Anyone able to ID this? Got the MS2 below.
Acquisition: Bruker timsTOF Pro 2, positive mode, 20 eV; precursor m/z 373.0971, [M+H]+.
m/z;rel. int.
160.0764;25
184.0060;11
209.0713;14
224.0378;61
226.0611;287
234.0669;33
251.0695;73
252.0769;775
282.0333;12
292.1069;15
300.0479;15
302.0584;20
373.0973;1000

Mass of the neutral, [M+H]+ basis: 373.0971 - 1.0073 = 372.0898 Da
formula_candidates=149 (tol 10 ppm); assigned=C17H16N4O4S; error=+1.6 ppm; rdbe=12
MS2 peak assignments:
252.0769 C14H10N3O2+, loss of C3H7NO2S
234.0669 C14H8N3O+, loss of C3H9NO3S
224.0378 C10H10NO3S+, loss of C7H7N3O
Substructure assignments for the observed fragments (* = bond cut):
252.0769 *c1cccc(C(=O)Nc2ccc3[nH]c(=O)[nH]c3c2)c1
224.0378 *C(=O)c1cccc(S(=O)(=O)NC2CC2)c1
Conclusion: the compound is c12cc(NC(=O)c3cccc(S(=O)(=O)NC4CC4)c3)ccc1[nH]c(=O)[nH]2, formula C17H16N4O4S.
